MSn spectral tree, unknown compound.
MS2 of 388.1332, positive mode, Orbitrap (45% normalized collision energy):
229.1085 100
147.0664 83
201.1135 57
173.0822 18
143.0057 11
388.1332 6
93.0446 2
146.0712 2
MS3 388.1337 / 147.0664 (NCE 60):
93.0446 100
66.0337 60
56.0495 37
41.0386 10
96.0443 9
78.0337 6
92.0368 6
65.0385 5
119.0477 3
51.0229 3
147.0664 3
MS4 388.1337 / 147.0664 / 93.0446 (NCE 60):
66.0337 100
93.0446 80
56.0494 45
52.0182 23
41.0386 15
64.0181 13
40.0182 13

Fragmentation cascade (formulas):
C19H20ClFN5O+, minus C12H13ClFNO gives C7H7N4+, minus C2H2N2 gives C5H5N2+
By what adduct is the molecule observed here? [M+H]+
Formula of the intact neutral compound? C19H19ClFN5O
Known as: N-[(3-CHLORO-4-FLUOROPHENYL)METHYL]-1-{[1,2,4]TRIAZOLO[4,3-A]PYRIDIN-3-YL}PIPERIDINE-4-CARBOXAMIDE
SMILES: O=C(NCc1ccc(F)c(Cl)c1)C1CCN(c2nnc3ccccn23)CC1
